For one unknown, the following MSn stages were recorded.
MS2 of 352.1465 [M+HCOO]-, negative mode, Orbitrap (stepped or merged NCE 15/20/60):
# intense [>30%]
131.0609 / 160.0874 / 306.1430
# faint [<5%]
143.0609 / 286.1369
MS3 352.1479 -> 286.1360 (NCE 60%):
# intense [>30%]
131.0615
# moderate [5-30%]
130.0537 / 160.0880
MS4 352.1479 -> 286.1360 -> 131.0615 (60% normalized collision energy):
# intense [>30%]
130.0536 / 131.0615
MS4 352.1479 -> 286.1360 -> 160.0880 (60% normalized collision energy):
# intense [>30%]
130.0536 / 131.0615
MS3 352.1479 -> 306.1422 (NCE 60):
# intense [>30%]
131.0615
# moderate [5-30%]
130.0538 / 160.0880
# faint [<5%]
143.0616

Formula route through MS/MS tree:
C17H20F2N3O3- -(CH3FO2)-> C16H17FN3O- -(C8H10FNO)-> C8H7N2-
C17H20F2N3O3- -(CH3FO2)-> C16H17FN3O- -(C7H7FO)-> C9H10N3-
C17H20F2N3O3- -(CH2O2)-> C16H18F2N3O-
What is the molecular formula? C16H19F2N3O. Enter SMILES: O=C(NCCc1nc2ccccc2[nH]1)C1CCCC(F)(F)C1.
